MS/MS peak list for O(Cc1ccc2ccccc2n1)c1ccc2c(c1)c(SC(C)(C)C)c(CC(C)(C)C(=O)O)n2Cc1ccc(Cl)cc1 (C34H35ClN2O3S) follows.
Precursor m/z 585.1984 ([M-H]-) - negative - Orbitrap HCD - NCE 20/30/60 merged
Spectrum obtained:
peak 89.0427 14 C4H9S-; peak 184.0766 10; peak 217.0562 18; peak 231.0719 48; peak 285.0012 18; peak 320.0474 11; peak 342.0710 77 C19H17ClNOS-; peak 368.0502 22; peak 373.1364 15; peak 443.1313 10 C30H20ClN2-; peak 510.1162 18; peak 585.1964 100 C34H34ClN2O3S-
